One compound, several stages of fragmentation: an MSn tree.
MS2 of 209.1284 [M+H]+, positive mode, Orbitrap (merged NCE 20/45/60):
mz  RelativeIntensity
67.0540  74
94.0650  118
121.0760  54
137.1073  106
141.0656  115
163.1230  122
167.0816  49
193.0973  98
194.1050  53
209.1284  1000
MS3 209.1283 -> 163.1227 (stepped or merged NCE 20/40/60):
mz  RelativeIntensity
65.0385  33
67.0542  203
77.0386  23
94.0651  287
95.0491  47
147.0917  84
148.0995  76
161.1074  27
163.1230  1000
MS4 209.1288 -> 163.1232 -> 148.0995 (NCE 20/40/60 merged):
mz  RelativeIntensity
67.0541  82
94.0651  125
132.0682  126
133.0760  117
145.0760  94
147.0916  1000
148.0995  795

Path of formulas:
C11H17N2O2+ -(CH2O2)-> C10H15N2+ -(CH3)-> C9H12N2+
What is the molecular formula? C11H16N2O2
Identify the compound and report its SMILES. CC(C)c1nc2c([nH]1)CC(C(=O)O)CC2
